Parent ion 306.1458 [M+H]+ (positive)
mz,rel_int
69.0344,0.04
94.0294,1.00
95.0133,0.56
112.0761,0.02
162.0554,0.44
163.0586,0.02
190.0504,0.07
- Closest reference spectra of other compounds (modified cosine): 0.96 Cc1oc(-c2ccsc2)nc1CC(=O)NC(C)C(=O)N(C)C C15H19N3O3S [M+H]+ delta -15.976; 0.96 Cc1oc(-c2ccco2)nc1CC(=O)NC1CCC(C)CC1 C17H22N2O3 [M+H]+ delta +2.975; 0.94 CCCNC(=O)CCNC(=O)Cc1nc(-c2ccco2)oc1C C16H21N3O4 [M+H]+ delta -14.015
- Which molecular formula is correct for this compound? C15H19N3O4
- Formula, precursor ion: C15H20N3O4+
- Output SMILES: CCN(CC(=O)NC)C(=O)Cc1nc(-c2ccco2)oc1C
- MS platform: Bruker timsTOF Pro 2
- Which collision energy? 60 eV
- Collision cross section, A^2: 166.7
